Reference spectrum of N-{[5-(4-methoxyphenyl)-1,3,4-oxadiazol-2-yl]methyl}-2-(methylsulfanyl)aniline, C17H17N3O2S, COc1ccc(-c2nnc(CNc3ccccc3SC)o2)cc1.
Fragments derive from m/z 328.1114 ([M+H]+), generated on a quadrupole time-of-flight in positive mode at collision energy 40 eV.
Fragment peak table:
77.0391 <3> = C6H5+
91.0551 <5> = C7H7+
107.0499 <3> = C7H7O+
108.0814 <2> = C7H10N+
118.0659 <13>
133.0653 <4>
134.0625 <3>
135.0451 <60>
136.0225 <39> = C7H6NS+
137.0302 <100> = C7H7NS+
150.0564 <3>
152.0538 <45> = C8H10NS+
177.0667 <14> = C9H9N2O2+
CCS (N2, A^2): 178.1
